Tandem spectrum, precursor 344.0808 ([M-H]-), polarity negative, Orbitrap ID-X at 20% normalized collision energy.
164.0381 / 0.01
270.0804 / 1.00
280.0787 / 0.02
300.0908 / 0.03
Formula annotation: C14H19NO7S
What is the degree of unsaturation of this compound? 6
Annotated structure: COc1cc(S(=O)(=O)NC2CCCOC2)cc(C(=O)O)c1OC
